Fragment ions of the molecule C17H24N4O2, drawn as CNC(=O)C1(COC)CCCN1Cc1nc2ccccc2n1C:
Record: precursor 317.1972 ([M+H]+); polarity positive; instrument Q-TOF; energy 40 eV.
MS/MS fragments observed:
[114.092] 1.00 <C6H12NO+>
[145.077] 0.83 <C9H9N2+>
[153.103] 0.10 <C8H13N2O+>
[82.065] 0.08 <C5H8N+>
[185.129] 0.04 <C9H17N2O2+>
[133.076] 0.03 <C8H9N2+>
[226.134] 0.03 <C14H16N3+>
[110.061] 0.03 <C6H8NO+>
[126.092] 0.02 <C7H12NO+>
